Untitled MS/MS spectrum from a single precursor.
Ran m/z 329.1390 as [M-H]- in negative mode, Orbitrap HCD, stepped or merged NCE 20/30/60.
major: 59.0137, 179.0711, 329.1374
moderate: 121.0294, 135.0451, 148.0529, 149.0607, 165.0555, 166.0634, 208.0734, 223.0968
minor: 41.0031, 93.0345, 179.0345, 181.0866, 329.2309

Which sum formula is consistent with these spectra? C19H22O5
What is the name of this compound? 3-(4-hydroxy-3-methoxyphenyl)propyl 3-(4-hydroxyphenyl)propanoate
In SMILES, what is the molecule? COc1cc(CCCOC(=O)CCc2ccc(O)cc2)ccc1O
Occurs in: Dendrobium plicatile
